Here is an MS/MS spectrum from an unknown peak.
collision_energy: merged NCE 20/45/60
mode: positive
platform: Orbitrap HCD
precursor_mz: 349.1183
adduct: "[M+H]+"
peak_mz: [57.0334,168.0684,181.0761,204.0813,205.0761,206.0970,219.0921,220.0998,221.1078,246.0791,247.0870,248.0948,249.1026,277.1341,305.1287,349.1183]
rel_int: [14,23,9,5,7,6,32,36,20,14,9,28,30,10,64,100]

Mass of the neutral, [M+H]+ basis: 349.1183 - 1.0073 = 348.1110 Da
The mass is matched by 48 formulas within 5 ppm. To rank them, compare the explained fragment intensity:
C20H16N2O4 0.0 ppm, 100%
C10H14F2N8O4 +1.2 ppm, 100%
C12H17F5N2O4 +0.5 ppm, 90%
Parsimony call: C20H16N2O4 (0.0 ppm, RDBE 14) beats C10H14F2N8O4, which covers the fragments equally but needs more heteroatom kinds.
Fragment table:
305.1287 C19H17N2O2+, loss of carbon dioxide (CO2)
277.1341 C18H17N2O+, loss of C2O3
249.1026 C16H13N2O+, loss of C4H4O3
248.0948 C16H12N2O+, loss of C4H5O3
246.0791 C16H10N2O+, loss of C4H7O3
221.1078 C15H13N2+, loss of C5H4O4
220.0998 C15H12N2+, loss of C5H5O4
219.0921 C15H11N2+, loss of C5H6O4
57.0334 C3H5O+, loss of C17H12N2O3
Proposed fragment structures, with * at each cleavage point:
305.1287 *Cc1c(C(*)(O)CC)cc2n(c1=O)Cc1cc3ccccc3nc1-2
249.1026 *Cc1c(*)cc2n(c1=O)Cc1cc3ccccc3nc1-2
248.0948 *Cc1c(*)cc2n(c1=O)Cc1cc3ccccc3nc1-2
246.0791 *Cc1c(*)cc2n(c1=O)Cc1cc3ccccc3nc1-2
Spectrum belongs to camptothecin (C20H16N2O4); structure given as CCC1(O)C(=O)OCc2c1cc1n(c2=O)Cc2cc3ccccc3nc2-1.
Compound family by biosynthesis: Alkaloids / Tryptophan alkaloids
